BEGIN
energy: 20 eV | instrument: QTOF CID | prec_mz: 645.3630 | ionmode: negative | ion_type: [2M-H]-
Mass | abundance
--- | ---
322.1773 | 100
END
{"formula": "C16H25N3O4", "fragments": "322.1773 C16H24N3O4-"}
